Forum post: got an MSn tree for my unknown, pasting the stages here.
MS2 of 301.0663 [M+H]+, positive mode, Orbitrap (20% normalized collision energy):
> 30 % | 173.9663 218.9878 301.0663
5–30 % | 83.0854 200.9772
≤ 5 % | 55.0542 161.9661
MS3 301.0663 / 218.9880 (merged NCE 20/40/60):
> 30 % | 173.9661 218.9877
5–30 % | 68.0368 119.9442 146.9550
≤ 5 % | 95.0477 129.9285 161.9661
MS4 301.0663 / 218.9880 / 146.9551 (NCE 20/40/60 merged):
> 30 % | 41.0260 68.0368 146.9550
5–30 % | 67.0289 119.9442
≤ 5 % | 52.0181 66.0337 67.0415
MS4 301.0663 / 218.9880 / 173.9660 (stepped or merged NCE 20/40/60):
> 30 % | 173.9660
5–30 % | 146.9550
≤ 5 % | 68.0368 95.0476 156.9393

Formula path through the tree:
C11H18BrN4O+, minus C6H10 gives C5H8BrN4O+, minus C2H4N2O gives C3H4BrN2+
C11H18BrN4O+, minus C6H10 gives C5H8BrN4O+, minus CH3NO gives C4H5BrN3+
Neutral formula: C11H17BrN4O. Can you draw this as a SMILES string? Nc1nn(CC(=O)NC2CCCCC2)cc1Br.
